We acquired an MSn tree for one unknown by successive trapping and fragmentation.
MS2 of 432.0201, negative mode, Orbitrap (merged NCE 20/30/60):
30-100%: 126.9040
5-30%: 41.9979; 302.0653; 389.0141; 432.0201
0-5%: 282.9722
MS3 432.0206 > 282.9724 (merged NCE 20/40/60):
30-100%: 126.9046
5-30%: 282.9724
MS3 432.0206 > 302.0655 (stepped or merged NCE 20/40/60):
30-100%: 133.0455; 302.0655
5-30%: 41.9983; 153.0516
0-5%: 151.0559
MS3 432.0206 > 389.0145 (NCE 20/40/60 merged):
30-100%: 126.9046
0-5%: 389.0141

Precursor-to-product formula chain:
C18H15IN3O2- -(C8H7NO2)-> C10H8IN2-
C18H15IN3O2- -(CHNO)-> C17H14IN2O-
Anyone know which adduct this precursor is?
[M-H]-
Assigned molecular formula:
C18H16IN3O2
Identified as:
6-iodo-4-(3-methoxyphenylamino)-8-methylquinoline-3-carboxamide
Please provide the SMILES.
COc1cccc(Nc2c(C(N)=O)cnc3c(C)cc(I)cc23)c1
